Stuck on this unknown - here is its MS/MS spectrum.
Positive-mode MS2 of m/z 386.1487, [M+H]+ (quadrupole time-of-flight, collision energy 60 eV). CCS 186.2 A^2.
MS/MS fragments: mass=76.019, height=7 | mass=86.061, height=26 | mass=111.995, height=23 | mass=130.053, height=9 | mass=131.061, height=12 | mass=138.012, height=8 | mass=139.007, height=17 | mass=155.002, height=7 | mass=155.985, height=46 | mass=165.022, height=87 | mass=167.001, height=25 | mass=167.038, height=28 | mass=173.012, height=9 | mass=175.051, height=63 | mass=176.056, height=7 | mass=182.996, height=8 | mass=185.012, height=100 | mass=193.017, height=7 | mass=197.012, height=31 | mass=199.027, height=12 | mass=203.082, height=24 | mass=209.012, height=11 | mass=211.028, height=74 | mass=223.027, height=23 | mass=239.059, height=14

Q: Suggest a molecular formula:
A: C17H24ClN3O5
Q: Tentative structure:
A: CN(C)C(=O)COCC1CN(c2ncc(C(=O)O)cc2Cl)CC(C)(C)O1
